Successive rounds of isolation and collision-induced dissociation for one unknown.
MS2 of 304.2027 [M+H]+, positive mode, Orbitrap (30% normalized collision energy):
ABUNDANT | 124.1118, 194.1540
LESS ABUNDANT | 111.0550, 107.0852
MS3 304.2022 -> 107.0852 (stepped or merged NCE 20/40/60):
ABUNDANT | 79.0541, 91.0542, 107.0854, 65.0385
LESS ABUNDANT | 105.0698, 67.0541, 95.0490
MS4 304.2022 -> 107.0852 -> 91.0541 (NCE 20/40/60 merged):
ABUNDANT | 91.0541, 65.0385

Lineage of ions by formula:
C17H26N3O2+ -(C9H15N3O2)-> C8H11+ -(CH4)-> C7H7+
Question: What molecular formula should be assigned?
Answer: C17H25N3O2
Question: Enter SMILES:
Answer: Cc1cnc(OCC23CCCC2CN(C(=O)C(C)C)C3)nc1
